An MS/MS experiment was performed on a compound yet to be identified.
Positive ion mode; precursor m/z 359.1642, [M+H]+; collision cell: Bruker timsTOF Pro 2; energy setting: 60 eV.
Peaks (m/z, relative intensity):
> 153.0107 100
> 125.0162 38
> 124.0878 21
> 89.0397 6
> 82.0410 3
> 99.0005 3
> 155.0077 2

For [M+H]+ the neutral molecule weighs 359.1642 - 1.0073 = 358.1569.
Taking C19H23ClN4O from the 73 candidates at 10 ppm (+2.5 ppm error, RDBE 10).
Breaking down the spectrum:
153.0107 C8H6ClO+, loss of C11H18N4
125.0162 C7H6Cl+, loss of C12H18N4O; chlorobenzyl
124.0878 C6H10N3+, loss of C13H14ClNO
89.0397 C7H5+, loss of C12H19ClN4O
Which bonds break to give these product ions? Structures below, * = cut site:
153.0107 *C(=O)c1ccc(C)cc1Cl
125.0162 *c1ccc(C)cc1Cl
124.0878 *c1nnc2n1CCCC2
89.0397 *c1ccc(C)cc1*
Thus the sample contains 1-(2-chloro-4-methylbenzoyl)-2-{5H,6H,7H,8H-[1,2,4]triazolo[4,3-a]pyridin-3-yl}piperidine (C19H23ClN4O), drawn as n1nc(C2CCCCN2C(=O)c2ccc(C)cc2Cl)n2c1CCCC2.
